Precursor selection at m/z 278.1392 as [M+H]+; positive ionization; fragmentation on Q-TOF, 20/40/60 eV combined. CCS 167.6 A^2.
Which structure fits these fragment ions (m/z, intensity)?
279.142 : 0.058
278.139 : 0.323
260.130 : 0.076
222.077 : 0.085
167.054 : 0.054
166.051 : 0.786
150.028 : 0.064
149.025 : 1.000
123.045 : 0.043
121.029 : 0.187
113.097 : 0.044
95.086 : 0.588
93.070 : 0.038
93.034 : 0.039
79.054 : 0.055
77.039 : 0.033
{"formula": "C15H19NO4", "smiles": "CCC1CC(NC(=O)c2ccc(C(=O)O)cc2)CCO1"}
